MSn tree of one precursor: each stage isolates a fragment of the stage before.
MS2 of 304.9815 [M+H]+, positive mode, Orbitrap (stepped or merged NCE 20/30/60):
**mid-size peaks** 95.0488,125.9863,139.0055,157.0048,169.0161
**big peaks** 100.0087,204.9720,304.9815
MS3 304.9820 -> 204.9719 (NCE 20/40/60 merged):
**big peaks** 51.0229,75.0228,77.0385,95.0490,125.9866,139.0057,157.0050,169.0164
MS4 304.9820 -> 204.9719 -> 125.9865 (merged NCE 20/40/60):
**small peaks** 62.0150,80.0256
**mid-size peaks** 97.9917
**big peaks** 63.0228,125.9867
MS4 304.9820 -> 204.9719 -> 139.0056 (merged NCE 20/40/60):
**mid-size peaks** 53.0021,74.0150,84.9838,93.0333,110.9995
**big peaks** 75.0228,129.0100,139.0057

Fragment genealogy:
C10H10ClN2O3S2+ -(C3H4N2S)-> C7H6ClO3S+ -(CH3O2S)-> C6H3ClO+
Formula: C10H9ClN2O3S2
Smiles: COc1cc(S(=O)(=O)Nc2nccs2)ccc1Cl
